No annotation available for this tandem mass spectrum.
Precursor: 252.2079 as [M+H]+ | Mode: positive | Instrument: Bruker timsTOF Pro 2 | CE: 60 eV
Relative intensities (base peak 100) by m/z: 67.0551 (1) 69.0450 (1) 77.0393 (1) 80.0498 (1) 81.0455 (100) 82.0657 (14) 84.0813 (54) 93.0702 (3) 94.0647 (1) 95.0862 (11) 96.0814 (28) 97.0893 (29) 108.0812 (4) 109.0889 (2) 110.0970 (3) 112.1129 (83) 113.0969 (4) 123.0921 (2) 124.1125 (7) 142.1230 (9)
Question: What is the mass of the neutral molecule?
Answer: 251.1998
Question: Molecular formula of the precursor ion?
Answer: C14H26N3O+
Question: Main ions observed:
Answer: 112.1129 C7H14N+, 84.0813 C5H10N+, 81.0455 C4H5N2+
Question: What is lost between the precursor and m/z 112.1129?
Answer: C7H12N2O
Question: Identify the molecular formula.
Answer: C14H25N3O
Question: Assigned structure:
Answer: CC(C)n1ccnc1CN1CCCC1C(C)(C)O
